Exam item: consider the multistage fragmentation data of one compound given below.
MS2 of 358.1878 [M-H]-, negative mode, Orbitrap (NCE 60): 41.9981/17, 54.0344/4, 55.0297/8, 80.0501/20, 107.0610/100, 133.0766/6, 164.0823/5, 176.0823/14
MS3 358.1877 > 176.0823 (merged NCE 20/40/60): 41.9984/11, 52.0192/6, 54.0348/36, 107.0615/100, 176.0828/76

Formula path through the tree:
C18H24N5O3- -(C9H14N2O2)-> C9H10N3O-
Proposed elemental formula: C18H25N5O3. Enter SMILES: C1CC(C)(c2nc(C)no2)CCN1C(=O)c1n[nH]c2c1CC(C)OC2C.
